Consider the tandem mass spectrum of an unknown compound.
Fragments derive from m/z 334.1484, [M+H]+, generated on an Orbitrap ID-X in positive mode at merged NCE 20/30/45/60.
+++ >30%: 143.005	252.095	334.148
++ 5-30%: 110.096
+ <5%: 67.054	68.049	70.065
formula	C18H21ClFN3
smiles	Cc1cnn(C2CC3CCC(C2)N3Cc2c(F)cccc2Cl)c1
